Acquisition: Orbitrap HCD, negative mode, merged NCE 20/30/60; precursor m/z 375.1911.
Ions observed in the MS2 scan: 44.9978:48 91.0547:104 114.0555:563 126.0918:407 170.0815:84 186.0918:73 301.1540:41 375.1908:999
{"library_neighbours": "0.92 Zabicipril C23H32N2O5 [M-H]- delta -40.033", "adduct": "[M-H]-", "formula": "C20H28N2O5", "name": "enalapril", "smiles": "CCOC(=O)C(CCc1ccccc1)NC(C)C(=O)N1CCCC1C(=O)O"}
